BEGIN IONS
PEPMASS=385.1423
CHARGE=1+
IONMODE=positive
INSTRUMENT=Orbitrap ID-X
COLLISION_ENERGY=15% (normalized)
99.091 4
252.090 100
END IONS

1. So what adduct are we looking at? [M+H]+
2. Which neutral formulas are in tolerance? C19H21N4O3P (-0.3 ppm), C20H21ClN4O2 (-0.7 ppm), C11H23F3N2O9 (-1.4 ppm), C16H19F3N6S (+1.6 ppm), C10H21F5N6O2S (-4.3 ppm); 62 CHNOPSFCl formulas within 5 ppm
3. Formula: C20H21ClN4O2
4. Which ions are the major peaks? 252.090 C12H15ClN3O+; 99.091 C5H11N2+
5. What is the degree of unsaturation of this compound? 12
6. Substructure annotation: tertiary amine, urea, benzene ring, piperazine, aryl chloride
7. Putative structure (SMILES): O=C(NCc1ccccc1)N1CCN(Cc2nc3cc(Cl)ccc3o2)CC1
8. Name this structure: N-benzyl-4-[(5-chloro-1,3-benzoxazol-2-yl)methyl]piperazine-1-carboxamide
